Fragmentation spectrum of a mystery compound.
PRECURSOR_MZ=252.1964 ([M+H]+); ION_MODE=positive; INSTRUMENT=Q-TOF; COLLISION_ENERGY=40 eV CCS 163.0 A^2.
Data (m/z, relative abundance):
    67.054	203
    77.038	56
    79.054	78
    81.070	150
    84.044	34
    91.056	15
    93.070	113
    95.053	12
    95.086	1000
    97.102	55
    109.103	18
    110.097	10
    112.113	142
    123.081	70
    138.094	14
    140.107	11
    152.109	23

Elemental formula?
C15H25NO2
Structure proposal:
O=C(CC1=CCCCC1)NCC1CCCC(O)C1
